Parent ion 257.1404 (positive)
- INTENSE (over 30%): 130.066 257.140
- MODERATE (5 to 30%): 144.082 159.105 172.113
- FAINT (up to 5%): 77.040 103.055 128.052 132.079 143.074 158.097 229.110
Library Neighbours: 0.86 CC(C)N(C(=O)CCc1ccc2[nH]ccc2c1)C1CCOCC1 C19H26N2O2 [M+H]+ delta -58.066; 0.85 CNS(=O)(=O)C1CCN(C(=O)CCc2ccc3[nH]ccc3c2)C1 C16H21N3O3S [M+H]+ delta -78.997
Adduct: [M+H]+
Formula: C14H16N4O
Fragments: 229.110 C12H13N4O+; 172.113 C12H14N+; 159.105 C11H13N+; 158.097 C11H12N+; 144.082 C10H10N+; 130.066 C9H8N+; 103.055 C8H7+
Diagnostic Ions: 77.040 = phenyl
Smiles: [nH]1[nH]c(=O)nc1CN1CC2(CCC2)c2ccccc21
Instrument: Bruker timsTOF Pro 2
Collision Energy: stepped 20/40/60 eV
Ccs: 159.1
